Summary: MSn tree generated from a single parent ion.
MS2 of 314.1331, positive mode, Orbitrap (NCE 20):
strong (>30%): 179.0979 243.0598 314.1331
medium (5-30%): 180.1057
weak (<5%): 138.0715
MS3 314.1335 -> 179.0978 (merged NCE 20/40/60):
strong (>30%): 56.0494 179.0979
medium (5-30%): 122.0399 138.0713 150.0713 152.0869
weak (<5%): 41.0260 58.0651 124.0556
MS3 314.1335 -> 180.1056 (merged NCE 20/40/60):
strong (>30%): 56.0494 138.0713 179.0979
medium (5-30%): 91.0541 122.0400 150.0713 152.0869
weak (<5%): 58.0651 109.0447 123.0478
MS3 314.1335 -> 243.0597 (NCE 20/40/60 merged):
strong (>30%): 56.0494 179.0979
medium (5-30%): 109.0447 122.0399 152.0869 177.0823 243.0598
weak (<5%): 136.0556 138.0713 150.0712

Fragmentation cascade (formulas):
C14H21FN3O2S+ -(C4H9NO2S)-> C10H12FN2+
C14H21FN3O2S+ -(C4H9N)-> C10H12FN2O2S+
What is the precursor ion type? [M+H]+. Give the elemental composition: C14H20FN3O2S. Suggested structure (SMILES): O=S(=O)(N1CCCC1)N1CCN(c2ccccc2F)CC1.
